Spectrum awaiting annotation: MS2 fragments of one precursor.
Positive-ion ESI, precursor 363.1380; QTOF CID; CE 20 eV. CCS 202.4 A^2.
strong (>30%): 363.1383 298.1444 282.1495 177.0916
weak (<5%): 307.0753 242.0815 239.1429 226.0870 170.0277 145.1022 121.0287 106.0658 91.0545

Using [M+H]+, the arithmetic 363.1380 - 1.0073 gives 362.1307 Da for M.
105 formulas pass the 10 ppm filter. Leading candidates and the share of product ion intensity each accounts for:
C10H24ClFN6O3S +1.1 ppm, 94%
C9H24FN6O4PS +1.6 ppm, 97%
C18H22N2O4S +1.9 ppm, 100%
C14H21F2N4O3P -3.3 ppm, 94%
C10H26N4O6S2 +3.7 ppm, 77%
Taking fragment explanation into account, C18H22N2O4S ranks highest (+1.9 ppm; RDBE 9).
Diagnostic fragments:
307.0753 C14H15N2O4S+, loss of butene (C4H8)
282.1495 C18H20NO2+, loss of H3NO2S
226.0870 C14H12NO2+, loss of C4H11NO2S
177.0916 C11H13O2+, loss of C7H10N2O2S
121.0287 C7H5O2+, loss of C11H18N2O2S
Fragment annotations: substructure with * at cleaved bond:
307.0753 *Oc1ccc(C(=O)NCc2ccc(S(N)(=O)=O)cc2)cc1
282.1495 *c1ccc(CNC(=O)c2ccc(OCC(C)C)cc2)cc1
226.0870 *Oc1ccc(C(=O)NCc2ccc(*)cc2)cc1
177.0916 *C(=O)c1ccc(OCC(C)C)cc1
Identified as 4-(2-methylpropoxy)-N-[(4-sulfamoylphenyl)methyl]benzamide (C18H22N2O4S); SMILES: CC(C)COc1ccc(C(=O)NCc2ccc(S(N)(=O)=O)cc2)cc1
